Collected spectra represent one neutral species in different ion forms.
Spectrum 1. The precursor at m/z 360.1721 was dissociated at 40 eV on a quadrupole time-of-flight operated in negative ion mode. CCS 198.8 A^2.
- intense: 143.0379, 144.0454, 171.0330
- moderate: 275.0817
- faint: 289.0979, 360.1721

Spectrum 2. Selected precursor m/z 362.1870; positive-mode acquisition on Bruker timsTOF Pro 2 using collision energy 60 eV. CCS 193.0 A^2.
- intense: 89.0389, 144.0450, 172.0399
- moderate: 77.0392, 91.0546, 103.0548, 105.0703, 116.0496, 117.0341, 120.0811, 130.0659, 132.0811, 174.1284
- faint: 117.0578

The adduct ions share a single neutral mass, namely 361.1794 from 360.1721 as [M-H]-, 361.1797 from 362.1870 as [M+H]+.
1. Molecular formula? C22H23N3O2
2. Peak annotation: from the [M-H]- precursor, 275.0817 C17H11N2O2-, 171.0330 C10H5NO2-, 144.0454 C9H6NO-, 143.0379 C9H5NO-
3. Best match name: 1-oxo-N-[1-phenyl-2-(pyrrolidin-1-yl)ethyl]-1,2-dihydroisoquinoline-4-carboxamide
4. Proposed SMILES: O=C(NC(CN1CCCC1)c1ccccc1)c1c[nH]c(=O)c2ccccc12
